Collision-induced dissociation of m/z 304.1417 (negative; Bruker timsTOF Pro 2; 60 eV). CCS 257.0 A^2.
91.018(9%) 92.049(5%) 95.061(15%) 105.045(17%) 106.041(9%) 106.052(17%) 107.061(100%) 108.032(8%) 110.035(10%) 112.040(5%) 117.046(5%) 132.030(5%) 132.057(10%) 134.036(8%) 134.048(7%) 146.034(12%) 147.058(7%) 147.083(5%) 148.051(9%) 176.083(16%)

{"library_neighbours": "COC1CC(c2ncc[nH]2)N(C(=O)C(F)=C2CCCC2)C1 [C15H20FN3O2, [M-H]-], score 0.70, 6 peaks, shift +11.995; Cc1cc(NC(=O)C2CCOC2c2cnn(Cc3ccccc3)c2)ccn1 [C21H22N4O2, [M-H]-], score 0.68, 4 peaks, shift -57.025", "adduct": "[M-H]-", "formula": "C14H19N5O3", "smiles": "Cc1noc(CN(C)C(=O)c2n[nH]c3c2CC(C)OC3C)n1"}
